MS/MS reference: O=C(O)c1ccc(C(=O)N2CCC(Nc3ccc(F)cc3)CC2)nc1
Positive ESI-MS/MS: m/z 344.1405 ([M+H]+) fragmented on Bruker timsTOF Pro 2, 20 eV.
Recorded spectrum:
84.0817:506 150.0191:63 179.0459:138 233.0927:999 261.0680:91 344.1416:229
